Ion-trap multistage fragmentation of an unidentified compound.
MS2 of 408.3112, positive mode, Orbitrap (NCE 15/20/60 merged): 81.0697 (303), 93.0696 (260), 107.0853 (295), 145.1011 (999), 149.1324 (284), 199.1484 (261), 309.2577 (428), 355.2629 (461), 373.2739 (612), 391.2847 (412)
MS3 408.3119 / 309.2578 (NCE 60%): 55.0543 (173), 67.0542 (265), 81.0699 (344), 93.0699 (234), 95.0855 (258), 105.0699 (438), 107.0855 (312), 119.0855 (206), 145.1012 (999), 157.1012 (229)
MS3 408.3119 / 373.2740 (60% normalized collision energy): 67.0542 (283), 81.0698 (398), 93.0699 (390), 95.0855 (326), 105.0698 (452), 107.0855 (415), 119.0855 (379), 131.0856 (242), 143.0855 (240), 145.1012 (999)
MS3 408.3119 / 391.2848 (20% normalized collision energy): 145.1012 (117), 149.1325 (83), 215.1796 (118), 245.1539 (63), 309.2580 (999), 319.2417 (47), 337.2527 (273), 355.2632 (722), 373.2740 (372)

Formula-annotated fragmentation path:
C24H42NO4+, minus CH9NO4 gives C23H33+
C24H42NO4+, minus H5NO gives C24H37O3+
C24H42NO4+, minus H3N gives C24H39O4+
1. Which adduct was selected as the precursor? [M+NH4]+
2. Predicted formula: C24H38O4
3. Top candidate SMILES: CC(CCC(=O)O)C1CCC2C3CCC4CC(O)CCC4(C)C3CC(=O)C12C
4. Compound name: 12-Ketolithocholic acid
